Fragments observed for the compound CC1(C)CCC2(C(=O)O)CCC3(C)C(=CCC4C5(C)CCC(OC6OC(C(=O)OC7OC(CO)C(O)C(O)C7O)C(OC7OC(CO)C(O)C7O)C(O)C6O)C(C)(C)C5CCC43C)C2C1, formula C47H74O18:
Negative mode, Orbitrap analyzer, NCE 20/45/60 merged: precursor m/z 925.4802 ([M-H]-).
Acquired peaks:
m/e = 59.0132, 71.0132, 89.0238, 569.3823
RA = 100, 83, 84, 24
ann = C2H3O2-, C3H3O2-, C3H5O3-, -
